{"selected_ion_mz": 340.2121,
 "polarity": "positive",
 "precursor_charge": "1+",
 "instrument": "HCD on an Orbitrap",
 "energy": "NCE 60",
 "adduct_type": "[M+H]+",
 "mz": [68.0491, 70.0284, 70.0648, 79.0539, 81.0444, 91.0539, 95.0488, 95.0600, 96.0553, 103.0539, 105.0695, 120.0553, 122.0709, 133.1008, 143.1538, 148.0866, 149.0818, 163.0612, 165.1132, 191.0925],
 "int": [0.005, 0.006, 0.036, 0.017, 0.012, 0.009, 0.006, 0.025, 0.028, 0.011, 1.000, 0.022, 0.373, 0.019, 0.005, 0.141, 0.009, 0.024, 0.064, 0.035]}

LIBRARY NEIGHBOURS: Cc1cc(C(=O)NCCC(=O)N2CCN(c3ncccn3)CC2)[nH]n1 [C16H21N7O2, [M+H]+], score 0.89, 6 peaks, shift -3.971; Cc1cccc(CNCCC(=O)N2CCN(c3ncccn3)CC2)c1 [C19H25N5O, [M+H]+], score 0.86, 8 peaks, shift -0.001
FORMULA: C19H25N5O
SMILES: C1CN(C(=O)NC(CC)c2ccc(C)cc2)CCN1c1cccnn1
